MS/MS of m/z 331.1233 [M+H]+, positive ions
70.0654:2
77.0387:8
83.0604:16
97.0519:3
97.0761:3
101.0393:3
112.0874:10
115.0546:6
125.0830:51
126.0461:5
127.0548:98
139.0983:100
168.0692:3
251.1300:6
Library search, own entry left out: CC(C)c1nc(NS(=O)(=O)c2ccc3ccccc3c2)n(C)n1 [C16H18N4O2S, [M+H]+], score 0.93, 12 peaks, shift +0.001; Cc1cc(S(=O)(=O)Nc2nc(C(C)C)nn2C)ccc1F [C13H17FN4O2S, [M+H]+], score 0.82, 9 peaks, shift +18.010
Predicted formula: C16H18N4O2S
Label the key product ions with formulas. 139.0983 C6H11N4+, 127.0548 C10H7+, 126.0461 C10H6+, 125.0830 C5H9N4+, 112.0874 C5H10N3+, 77.0387 C6H5+
Which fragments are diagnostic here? 77.0387 = phenyl
Which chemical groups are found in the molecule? sulfonamide, benzene ring
Molecule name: N-[1-methyl-3-(propan-2-yl)-1H-1,2,4-triazol-5-yl]naphthalene-1-sulfonamide
Predicted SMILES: c1(C(C)C)nc(NS(=O)(=O)c2cccc3ccccc23)n(C)n1
Instrument: Bruker timsTOF Pro 2
Collision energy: 60 eV
Collision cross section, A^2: 175.0
